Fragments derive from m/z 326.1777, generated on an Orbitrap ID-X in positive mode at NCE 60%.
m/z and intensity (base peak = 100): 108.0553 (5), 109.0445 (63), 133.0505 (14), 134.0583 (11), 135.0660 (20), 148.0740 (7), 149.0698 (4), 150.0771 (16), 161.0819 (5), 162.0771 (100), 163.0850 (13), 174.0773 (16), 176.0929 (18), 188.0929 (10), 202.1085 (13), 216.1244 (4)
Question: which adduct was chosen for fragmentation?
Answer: [M+H]+
Question: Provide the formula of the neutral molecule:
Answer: C18H20FN5
Question: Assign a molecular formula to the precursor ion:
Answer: C18H21FN5+
Question: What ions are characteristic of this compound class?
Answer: 109.0445 = fluorobenzyl
Question: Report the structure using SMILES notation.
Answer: Cn1cnc2c(N3CCC(Cc4ccc(F)cc4)CC3)ncnc21
